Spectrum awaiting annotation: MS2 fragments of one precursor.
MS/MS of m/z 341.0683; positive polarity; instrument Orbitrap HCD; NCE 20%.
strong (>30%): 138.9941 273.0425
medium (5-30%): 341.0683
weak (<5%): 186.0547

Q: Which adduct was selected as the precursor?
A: [M+H]+
Q: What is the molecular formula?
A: C18H13ClN2O3
Q: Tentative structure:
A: O=C(c1cccc(Cl)c1)N1N=C(c2ccco2)CC1c1ccco1
